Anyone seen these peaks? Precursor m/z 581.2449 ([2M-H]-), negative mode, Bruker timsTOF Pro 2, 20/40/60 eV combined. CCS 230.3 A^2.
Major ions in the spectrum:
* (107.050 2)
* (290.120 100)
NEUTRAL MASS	291.1259
FORMULA	C19H17NO2
FRAGMENTS	290.120 C19H16NO2-
SMILES	C(=O)(NCc1ccc2ccccc2c1)c1ccc(C)c(O)c1
